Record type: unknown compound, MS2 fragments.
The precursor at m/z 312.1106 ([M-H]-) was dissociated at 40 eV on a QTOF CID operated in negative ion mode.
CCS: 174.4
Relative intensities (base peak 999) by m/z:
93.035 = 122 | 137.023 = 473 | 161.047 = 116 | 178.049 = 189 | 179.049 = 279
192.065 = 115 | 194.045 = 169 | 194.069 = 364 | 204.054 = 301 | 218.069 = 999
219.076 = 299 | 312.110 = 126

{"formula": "C15H15N5O3", "smiles": "Cn1c(=O)c2c(nc3n2CCN3c2ccccc2O)n(C)c1=O"}
